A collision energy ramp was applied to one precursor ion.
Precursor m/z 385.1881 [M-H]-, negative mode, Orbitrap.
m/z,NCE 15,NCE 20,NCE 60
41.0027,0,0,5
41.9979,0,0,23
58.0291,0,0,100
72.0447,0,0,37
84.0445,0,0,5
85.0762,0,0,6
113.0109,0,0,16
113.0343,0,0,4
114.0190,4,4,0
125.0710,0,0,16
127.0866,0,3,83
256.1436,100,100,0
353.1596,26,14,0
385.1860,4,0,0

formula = C20H26N4O4
smiles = COC(=O)C(C)NC(=O)N1CCN(C(=O)CCc2c[nH]c3ccccc23)CC1
